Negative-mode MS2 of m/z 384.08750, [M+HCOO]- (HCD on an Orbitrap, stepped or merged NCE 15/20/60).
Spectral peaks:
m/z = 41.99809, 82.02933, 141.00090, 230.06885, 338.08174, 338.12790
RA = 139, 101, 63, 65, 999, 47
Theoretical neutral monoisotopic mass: 339.0889
Assigned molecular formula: C14H17N3O5S
Precursor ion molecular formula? C15H18N3O7S-
Assign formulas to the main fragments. 338.08174 C14H16N3O5S-; 141.00090 C6H5O2S-; 82.02933 C4H4NO-; 41.99809 CNO-
Any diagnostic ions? 41.99809 = cyanate
Give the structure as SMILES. CN(C)S(=O)(=O)c1ccc(C(=O)NC2CCC(=O)NC2=O)cc1
